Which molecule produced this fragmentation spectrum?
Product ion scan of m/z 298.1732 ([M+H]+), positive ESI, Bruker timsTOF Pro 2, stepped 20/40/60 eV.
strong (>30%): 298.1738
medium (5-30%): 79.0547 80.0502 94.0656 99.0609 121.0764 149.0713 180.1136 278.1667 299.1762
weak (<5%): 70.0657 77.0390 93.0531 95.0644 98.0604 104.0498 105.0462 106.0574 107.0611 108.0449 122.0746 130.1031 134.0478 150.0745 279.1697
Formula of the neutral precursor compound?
C15H21F2N3O
Give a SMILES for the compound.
CN(C(=O)C1CC1c1cnn(C)c1)C1CCC(F)(F)CC1
